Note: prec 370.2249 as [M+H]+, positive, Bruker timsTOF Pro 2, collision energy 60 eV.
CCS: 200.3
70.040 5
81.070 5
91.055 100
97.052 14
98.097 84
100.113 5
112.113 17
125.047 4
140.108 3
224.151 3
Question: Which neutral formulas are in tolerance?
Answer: C14H33Cl2N7 (+0.5 ppm), C17H36FNO2S2 (+1.3 ppm), C20H27N5O2 (+3.1 ppm), C18H37Cl2NO2 (-6.8 ppm), C14H32ClN5O4 (+9.0 ppm); 34 CHNOPSFCl formulas within 10 ppm
Question: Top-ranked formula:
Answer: C20H27N5O2
Question: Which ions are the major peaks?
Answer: 112.113 C7H14N+, 98.097 C6H12N+, 91.055 C7H7+
Question: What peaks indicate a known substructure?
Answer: 91.055 = benzyl/tropylium
Question: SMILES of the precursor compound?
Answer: CCC(C(=O)Nc1ncn(CC(=O)N2CCCCCC2)n1)c1ccccc1
